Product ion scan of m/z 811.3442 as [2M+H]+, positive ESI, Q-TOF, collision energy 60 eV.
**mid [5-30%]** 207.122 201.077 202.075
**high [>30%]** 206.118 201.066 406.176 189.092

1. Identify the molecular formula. C23H23N3O4
2. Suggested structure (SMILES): O=C(CCc1nc2ccccc2c(=O)[nH]1)N1CCCC1c1ccc2c(c1)OCCO2
